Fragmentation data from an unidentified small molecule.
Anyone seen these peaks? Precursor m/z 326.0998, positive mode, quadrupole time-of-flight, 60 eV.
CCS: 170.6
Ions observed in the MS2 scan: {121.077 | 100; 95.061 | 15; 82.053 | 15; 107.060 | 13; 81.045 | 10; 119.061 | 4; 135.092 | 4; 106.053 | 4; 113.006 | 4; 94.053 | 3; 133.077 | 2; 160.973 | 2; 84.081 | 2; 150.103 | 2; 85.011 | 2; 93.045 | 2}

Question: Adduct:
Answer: [M+H]+
Question: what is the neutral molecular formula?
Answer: C14H19N3O2S2
Question: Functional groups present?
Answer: sulfonamide, thiophene, imidazole
Question: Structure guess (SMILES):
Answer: Cc1ccc(S(=O)(=O)N(C)CC2CCc3nccn3C2)s1
